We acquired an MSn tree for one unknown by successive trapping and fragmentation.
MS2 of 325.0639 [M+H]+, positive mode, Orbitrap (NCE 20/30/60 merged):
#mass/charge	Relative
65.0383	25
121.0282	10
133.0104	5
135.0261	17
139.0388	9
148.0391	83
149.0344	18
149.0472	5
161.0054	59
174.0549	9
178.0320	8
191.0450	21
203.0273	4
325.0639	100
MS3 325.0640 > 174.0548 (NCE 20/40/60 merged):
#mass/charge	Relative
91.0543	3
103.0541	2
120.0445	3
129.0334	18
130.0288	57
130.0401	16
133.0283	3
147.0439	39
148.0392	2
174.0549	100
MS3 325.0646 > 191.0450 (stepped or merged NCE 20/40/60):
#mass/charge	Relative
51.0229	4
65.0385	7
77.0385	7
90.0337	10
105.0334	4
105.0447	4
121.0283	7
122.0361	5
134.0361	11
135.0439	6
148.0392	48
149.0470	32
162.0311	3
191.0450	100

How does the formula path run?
C17H13N2O3S+ -(C8H6S)-> C9H7N2O3+
Anyone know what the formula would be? C17H12N2O3S
Suggested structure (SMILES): c12ccccc1scc2C(=O)NN=Cc1ccc2c(c1)OCO2
